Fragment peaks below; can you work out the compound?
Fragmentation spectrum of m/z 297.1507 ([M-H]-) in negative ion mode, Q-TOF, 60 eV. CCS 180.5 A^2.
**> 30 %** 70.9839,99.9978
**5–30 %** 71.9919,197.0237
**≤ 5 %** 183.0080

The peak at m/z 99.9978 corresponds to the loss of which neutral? C10H19N3O
Anyone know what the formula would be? C12H22N6OS
What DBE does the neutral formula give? 5
Any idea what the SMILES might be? CN1CCN(CCNC(=O)Nc2cnns2)CC1(C)C
